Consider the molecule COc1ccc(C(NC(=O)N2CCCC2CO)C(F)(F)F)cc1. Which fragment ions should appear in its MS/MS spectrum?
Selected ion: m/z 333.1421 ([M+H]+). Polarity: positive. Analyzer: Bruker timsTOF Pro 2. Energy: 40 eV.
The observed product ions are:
84.081; 22 / 85.065; 5 / 102.092; 33 / 128.071; 7 / 139.056; 19 / 189.053; 100
